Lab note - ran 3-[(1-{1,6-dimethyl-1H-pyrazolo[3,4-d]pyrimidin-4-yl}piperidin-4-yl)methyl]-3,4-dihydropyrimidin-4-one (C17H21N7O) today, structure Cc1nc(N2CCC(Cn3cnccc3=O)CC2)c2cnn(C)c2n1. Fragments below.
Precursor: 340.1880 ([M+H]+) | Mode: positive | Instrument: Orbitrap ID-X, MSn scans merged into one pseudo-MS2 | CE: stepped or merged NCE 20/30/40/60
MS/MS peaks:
"m/z","相対強度"
"244.1557","100"
"176.0932","23"
"147.0665","21"
"340.1880","19"
"190.1088","11"
"216.1245","5"
"164.0932","4"
"79.0542","4"
"81.0699","3"
"69.0699","2"
"202.1089","2"
"214.1089","2"
